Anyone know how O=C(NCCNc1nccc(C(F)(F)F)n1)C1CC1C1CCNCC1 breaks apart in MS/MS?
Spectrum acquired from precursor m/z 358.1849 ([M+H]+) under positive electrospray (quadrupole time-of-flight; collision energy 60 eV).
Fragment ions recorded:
dominant at m/z 96.0807 [C6H10N+],108.0808 [C7H10N+],190.0594 [C7H7F3N3+].
intermediate at m/z 79.0538 [C6H7+],81.0696 [C6H9+],82.0650 [C5H8N+],84.0441 [C4H6NO+],91.0542 [C7H7+],95.0856 [C7H11+],152.1073 [C9H14NO+],169.0457,170.0525 [C7H6F2N3+].
Ion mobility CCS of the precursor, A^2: 176.6
